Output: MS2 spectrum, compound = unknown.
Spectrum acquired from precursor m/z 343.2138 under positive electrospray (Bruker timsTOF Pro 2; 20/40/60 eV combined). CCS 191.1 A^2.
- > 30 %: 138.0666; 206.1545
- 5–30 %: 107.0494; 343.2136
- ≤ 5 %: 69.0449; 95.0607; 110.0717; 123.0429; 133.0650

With [M+H]+ as the ion type, we get M = 343.2138 - 1.0073 = 342.2065.
33 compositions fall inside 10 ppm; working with C19H26N4O2 (+2.8 ppm; RDBE 9).
Can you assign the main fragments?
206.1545 C13H20NO+, loss of C6H7N3O
138.0666 C6H8N3O+, loss of C13H19NO
110.0717 C5H8N3+, loss of C14H19NO2
107.0494 C7H7O+, loss of C12H20N4O; hydroxybenzyl
Fragment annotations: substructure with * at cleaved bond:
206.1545 *N1CCC(CCc2ccc(O)cc2)CC1
138.0666 *C(=O)Nc1cc(C)nn1C
110.0717 *Nc1cc(C)nn1C
107.0494 *Cc1ccc(O)cc1
Hence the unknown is Cn1nc(C)cc1NC(=O)N1CCC(CCc2ccc(O)cc2)CC1, corresponding to C19H26N4O2.
